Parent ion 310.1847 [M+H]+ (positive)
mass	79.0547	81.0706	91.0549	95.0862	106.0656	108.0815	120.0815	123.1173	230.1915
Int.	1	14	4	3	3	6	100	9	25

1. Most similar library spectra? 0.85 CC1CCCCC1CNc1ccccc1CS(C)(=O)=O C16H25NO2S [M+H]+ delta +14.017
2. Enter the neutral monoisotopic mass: 309.1763
3. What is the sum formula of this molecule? C17H27NO2S
4. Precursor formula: C17H28NO2S+
5. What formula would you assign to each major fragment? 230.1915 C16H24N+, 123.1173 C9H15+, 120.0815 C8H10N+, 108.0815 C7H10N+, 106.0656 C7H8N+, 91.0549 C7H7+, 81.0706 C6H9+
6. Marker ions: 91.0549 = benzyl/tropylium
7. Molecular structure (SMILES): CC1(C)CCCC(CNc2ccccc2CS(C)(=O)=O)C1
8. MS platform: Bruker timsTOF Pro 2
9. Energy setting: 40 eV
